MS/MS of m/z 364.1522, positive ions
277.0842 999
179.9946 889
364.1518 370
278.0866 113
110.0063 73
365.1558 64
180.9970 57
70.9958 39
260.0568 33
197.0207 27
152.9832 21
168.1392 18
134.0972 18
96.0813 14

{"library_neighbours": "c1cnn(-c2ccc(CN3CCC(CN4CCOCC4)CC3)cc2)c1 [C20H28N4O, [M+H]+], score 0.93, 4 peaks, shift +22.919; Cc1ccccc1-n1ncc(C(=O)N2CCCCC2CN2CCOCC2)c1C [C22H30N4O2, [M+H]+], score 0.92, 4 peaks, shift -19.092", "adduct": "[M+H]+", "neutral_mass": "363.1439", "formula": "C18H25N3OS2", "smiles": "CCCNC(=O)C1(NCc2csc(-c3ccsc3)n2)CCCCC1", "instrument": "Bruker timsTOF Pro 2", "collision_energy": "20/40/60 eV combined", "ccs": "188.1"}
